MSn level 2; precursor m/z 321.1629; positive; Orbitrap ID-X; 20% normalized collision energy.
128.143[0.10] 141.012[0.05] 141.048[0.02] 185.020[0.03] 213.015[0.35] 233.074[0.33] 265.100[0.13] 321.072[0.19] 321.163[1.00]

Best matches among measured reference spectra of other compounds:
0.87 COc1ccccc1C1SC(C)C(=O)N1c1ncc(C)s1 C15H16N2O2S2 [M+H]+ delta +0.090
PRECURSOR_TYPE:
[M+H]+
Formula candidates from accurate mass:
C17H24N2O2S (-0.7 ppm), C25H20 (-2.7 ppm), C18H25O3P (+4.7 ppm); 15 CHNOPSFCl formulas within 5 ppm
Formula:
C17H24N2O2S
Neutral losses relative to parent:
C4H8 (butene) to 265.100
What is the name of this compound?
N,N-dibutyl-8-quinolinesulfonamide
Suggested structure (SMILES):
CCCCN(CCCC)S(=O)(=O)c1cccc2cccnc12
